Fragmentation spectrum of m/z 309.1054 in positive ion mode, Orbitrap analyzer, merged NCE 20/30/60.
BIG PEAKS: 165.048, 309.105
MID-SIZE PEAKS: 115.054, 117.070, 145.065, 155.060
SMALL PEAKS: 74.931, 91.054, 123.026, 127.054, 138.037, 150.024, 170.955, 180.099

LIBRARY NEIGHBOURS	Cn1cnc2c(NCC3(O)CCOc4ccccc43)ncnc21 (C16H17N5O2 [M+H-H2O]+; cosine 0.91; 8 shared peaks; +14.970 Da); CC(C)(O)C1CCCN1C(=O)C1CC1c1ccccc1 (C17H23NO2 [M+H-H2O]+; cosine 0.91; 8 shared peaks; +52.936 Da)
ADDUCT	[M+H]+
FORMULA	C18H16N2OS
PRECURSOR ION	C18H17N2OS+
FRAGMENTS	165.048 C8H9N2S+, 145.065 C10H9O+, 117.070 C9H9+, 115.054 C9H7+
DIAGNOSTIC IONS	91.054 = benzyl/tropylium
RDBE	12
GROUPS	amide, benzene ring, thiazole
SMILES	Cc1ccc2nc(NC(=O)C3CC3c3ccccc3)sc2c1
NAME	N-(6-Methyl-1,3-benzothiazol-2-yl)-2-phenylcyclopropanecarboxamide
